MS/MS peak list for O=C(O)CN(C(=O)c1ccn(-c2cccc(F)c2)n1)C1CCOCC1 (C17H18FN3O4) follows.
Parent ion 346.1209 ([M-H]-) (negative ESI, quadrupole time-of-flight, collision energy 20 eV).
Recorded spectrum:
[[161.0523, 100], [218.0744, 20], [244.1255, 7], [254.1101, 7], [302.1309, 3], [346.1197, 95]]
Collision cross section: 196.2
